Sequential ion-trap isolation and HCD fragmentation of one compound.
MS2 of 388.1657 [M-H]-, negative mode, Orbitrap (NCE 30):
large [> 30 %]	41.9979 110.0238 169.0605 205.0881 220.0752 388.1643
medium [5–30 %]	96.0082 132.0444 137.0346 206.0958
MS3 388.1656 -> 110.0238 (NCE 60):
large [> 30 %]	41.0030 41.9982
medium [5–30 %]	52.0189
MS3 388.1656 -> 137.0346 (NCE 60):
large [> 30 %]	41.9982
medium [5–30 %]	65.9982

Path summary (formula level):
C23H22N3O3- -(C18H18N2O)-> C5H4NO2-
C23H22N3O3- -(C17H17NO)-> C6H5N2O2-
What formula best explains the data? C23H23N3O3. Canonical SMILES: COc1cc(CCC(=O)NCC(c2ccccc2)c2c[nH]c3ccccc23)on1.
